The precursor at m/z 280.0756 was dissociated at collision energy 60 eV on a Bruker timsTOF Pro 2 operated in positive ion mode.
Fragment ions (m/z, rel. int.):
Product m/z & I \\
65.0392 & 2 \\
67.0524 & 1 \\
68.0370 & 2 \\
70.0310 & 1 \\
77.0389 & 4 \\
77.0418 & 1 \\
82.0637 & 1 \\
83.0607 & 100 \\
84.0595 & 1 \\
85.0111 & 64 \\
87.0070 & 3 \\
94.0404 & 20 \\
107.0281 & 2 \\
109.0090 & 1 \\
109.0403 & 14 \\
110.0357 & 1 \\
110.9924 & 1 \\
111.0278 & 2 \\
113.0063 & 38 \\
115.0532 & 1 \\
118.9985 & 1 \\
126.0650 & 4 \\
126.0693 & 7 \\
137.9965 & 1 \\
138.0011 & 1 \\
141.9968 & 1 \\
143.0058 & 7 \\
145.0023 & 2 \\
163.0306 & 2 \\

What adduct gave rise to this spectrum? [M+H]+. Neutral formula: C12H13N3O3S. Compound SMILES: Cn1nccc1C(=O)NC(CC(=O)O)c1cccs1. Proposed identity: 3-[(1-methyl-1H-pyrazol-5-yl)formamido]-3-(thiophen-2-yl)propanoic acid.
